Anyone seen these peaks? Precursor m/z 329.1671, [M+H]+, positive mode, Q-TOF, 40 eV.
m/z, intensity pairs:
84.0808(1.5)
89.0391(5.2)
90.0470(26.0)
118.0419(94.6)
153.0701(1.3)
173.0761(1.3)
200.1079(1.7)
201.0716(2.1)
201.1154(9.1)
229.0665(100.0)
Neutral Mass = 328.1587
Fragments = 229.0665 C14H10FO2+, 90.0470 C7H6+, 89.0391 C7H5+
Formula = C19H21FN2O2
Rdbe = 10
Smiles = NC1CCCN(C(=O)c2cccc(COc3cccc(F)c3)c2)C1
